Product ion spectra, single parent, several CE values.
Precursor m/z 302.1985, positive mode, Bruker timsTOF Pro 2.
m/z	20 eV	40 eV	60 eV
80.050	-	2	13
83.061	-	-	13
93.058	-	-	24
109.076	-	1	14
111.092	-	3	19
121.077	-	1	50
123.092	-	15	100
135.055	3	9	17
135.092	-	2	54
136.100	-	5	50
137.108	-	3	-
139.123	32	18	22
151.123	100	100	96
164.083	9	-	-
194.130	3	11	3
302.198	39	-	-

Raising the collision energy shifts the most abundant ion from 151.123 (C9H15N2+) to 123.092 (C7H11N2+).
Ionized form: [M+H]+
Annotate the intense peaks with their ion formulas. 194.130 C10H16N3O+; 151.123 C9H15N2+; 139.123 C8H15N2+; 136.100 C8H12N2+; 135.092 C8H11N2+; 135.055 C7H7N2O+; 123.092 C7H11N2+; 121.077 C7H9N2+
Chemical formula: C16H23N5O
SMILES: n1(C)nc(CC)c(CNC(=O)NCc2ccncc2)c1CC
